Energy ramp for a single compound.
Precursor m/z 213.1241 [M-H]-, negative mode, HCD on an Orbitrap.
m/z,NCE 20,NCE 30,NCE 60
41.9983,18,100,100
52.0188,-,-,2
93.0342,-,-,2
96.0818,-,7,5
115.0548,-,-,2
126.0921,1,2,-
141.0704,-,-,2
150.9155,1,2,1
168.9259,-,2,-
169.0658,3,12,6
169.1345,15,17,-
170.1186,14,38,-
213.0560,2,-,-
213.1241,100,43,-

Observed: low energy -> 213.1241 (C10H17N2O3-) base peak; high energy -> 41.9983 (CNO-) base peak.
FRAGMENTS	170.1186 C9H16NO2-; 169.1345 C9H17N2O-; 41.9983 CNO-
FORMULA	C10H18N2O3
NP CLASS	Alkaloids > Histidine alkaloids
SMILES	CC1NC(=O)NC1CCCCCC(=O)O
NAME	d-Desthiobiotin
REPORTED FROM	Escherichia coli
